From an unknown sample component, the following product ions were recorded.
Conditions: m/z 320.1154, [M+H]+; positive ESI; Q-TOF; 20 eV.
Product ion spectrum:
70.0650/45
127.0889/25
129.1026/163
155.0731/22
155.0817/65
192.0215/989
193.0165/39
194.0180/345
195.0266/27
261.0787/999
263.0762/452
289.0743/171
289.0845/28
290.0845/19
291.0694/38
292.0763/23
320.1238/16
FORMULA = C16H18ClN3O2
GROUPS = amide, benzene ring, indole, pyrrolidine, aryl chloride
SMILES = CNC(=O)C1CCCN1C(=O)c1[nH]c2ccc(C)cc2c1Cl
